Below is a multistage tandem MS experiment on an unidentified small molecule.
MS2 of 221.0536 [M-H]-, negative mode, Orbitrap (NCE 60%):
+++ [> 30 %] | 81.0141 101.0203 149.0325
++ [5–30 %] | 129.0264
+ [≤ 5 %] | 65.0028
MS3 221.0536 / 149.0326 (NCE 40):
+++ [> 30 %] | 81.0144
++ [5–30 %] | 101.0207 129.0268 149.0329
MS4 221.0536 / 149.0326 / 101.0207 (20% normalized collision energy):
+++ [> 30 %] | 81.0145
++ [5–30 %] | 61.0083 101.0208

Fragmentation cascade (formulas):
C8H8F3N2O2-, minus C3H4O2 gives C5H4F3N2-, minus FHN2 gives C5H3F2-
Formula	C8H9F3N2O2
Smiles	Cc1cc(C(F)(F)F)nn1CCC(=O)O
